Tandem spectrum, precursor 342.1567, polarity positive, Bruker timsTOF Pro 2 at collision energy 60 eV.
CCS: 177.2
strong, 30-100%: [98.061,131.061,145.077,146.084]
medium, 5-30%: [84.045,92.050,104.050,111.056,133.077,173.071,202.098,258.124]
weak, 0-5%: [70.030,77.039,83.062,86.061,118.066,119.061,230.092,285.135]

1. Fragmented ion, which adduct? [M+H]+
2. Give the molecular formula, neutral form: C17H19N5O3
3. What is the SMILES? Cc1nnc(C2CN(C(=O)Cn3c(C)nc4ccccc43)CCO2)o1
